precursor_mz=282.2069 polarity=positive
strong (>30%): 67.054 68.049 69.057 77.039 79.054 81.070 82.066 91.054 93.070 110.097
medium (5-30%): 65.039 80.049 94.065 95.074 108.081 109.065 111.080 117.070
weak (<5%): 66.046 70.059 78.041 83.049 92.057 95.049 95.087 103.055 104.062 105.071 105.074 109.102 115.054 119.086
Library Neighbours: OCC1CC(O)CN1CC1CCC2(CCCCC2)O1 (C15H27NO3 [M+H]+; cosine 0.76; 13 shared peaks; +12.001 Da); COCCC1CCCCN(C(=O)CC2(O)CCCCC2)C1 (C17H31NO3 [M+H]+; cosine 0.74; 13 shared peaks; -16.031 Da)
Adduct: [M+H]+
Neutral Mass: 281.1991
Candidate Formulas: C9H27N7OS (-0.6 ppm), C16H27NO3 (+1.9 ppm), C13H28FNO4 (-2.2 ppm), C14H29F2NS (+2.7 ppm), C10H28N5O2P (+5.6 ppm); 8 CHNOPSFCl formulas within 10 ppm
Formula: C16H27NO3
Smiles: O=C(CCCC1CCOCC1)N1CCC(O)(C2CC2)C1
Instrument: Bruker timsTOF Pro 2
Collision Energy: 60 eV
Ccs: 169.0
